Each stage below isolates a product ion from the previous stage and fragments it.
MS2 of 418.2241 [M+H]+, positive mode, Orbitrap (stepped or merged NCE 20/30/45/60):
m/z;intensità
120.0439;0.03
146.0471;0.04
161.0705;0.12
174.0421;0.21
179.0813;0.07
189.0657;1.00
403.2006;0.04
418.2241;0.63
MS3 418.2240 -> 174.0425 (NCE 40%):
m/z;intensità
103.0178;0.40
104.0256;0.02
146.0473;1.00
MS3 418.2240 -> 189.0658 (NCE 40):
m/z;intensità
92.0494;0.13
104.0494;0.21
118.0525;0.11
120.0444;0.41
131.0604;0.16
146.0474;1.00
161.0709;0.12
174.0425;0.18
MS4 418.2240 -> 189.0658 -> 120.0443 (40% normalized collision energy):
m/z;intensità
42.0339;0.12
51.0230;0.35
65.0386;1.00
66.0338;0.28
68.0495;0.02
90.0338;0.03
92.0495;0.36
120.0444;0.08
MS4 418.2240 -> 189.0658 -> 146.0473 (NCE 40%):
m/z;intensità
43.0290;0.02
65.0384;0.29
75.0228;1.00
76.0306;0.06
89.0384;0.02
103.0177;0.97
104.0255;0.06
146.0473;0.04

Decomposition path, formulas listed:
C24H28N5O2+ -(C15H22N3)-> C9H6N2O2+
C24H28N5O2+ -(C14H19N3)-> C10H9N2O2+ -(C2H3O)-> C8H6N2O+
FORMULA: C24H27N5O2
SMILES: COc1c2ccc(C(=O)N3CC(n4c(C(C)(C)C)nc5ccccc54)C3)cc2nn1C
